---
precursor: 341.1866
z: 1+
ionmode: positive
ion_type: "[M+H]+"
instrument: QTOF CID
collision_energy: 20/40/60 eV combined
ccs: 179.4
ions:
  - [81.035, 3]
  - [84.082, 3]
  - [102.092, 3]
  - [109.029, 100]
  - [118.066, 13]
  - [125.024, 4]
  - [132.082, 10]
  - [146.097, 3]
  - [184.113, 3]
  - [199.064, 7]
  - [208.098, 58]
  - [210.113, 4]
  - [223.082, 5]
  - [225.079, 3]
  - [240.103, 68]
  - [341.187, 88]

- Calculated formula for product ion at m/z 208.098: C11H14NO3+
- What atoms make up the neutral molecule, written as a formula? C20H24N2O3
- Degree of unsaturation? 10
- What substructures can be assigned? amide, alcohol, aniline nitrogen, benzene ring, piperidine, furan
- In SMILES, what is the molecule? CC1Cc2ccccc2N1Cc1occc1C(=O)N1CCCC(O)C1
